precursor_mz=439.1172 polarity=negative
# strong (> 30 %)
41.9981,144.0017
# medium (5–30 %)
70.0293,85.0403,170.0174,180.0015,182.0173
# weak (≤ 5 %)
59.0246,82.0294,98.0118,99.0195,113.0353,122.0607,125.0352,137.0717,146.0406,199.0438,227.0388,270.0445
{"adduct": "[M+HCOO]-", "candidate_formulas": "C12H20F5N4O3P (-0.8 ppm), C16H24F2N2O3S2 (-1.6 ppm), C13H21Cl2FN8O (-2.4 ppm), C19H18ClF3N4 (+4.5 ppm), C18H20ClFN4O3 (-4.6 ppm); 86 CHNOPSFCl formulas within 5 ppm", "formula": "C18H20ClFN4O3", "diagnostic_ions": "41.9981 = cyanate", "groups": "lactam; urea; benzene ring; aryl fluoride; aryl chloride", "smiles": "N1(C2CC2)CC(NC(=O)NC2CCN(c3ccc(F)c(Cl)c3)C2=O)CC1=O", "instrument": "Orbitrap ID-X", "collision_energy": "NCE 60"}
